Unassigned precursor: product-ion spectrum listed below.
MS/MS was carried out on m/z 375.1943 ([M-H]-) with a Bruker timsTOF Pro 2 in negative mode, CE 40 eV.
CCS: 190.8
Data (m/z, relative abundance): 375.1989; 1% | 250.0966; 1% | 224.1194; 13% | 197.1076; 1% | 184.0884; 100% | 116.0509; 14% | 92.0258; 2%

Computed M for [M-H]-: 375.1943 + 1.0073 = 376.2016
Formula: C21H24N6O, +1.1 ppm, RDBE 13 (one of 61 candidates at 10 ppm).
The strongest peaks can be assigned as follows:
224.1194 C14H14N3-, loss of C7H9N3O
184.0884 C11H10N3-, loss of C10H13N3O
116.0509 C8H6N-, loss of C13H17N5O
Suggested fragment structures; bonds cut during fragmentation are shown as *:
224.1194 *CCC(*)Nc1ccnc(Cc2ccccc2)n1
184.0884 *Nc1ccnc(Cc2ccccc2)n1
With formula C21H24N6O, the structure that explains the spectrum is CCn1cc(C2NC(=O)CCC2Nc2ccnc(Cc3ccccc3)n2)cn1.
